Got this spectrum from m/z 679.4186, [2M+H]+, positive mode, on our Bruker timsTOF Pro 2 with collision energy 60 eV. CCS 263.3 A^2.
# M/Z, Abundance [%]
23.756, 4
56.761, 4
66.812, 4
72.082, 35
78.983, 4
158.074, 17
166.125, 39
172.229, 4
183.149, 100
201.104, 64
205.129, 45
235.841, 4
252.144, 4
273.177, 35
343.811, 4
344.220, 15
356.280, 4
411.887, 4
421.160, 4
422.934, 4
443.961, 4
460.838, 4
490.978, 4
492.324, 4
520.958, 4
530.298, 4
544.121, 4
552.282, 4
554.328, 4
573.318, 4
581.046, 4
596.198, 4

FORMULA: C19H25N5O
FRAGMENTS: 201.104 C12H13N2O+, 183.149 C10H19N2O+, 72.082 C4H10N+
SMILES: O=C(C1CCC(NC(c2cccnc2)c2ncc[nH]2)C1)N1CCCC1
